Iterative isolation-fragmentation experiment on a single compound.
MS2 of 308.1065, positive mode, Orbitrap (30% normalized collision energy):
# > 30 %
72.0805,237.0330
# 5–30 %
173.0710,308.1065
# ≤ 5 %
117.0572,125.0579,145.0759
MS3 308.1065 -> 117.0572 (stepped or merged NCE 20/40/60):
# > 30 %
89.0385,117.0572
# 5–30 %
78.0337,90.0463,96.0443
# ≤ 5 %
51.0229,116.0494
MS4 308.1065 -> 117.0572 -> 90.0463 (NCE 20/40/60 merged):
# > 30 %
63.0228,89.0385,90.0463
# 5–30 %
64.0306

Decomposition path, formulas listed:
C14H18N3O3S+ -(C6H11N2O3S)-> C8H7N+ -(CHN)-> C7H6+
1. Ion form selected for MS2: [M+H]+
2. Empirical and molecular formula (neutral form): C14H17N3O3S
3. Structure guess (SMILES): O=S(=O)(NCc1ccc(-c2ccco2)nc1)N1CCCC1
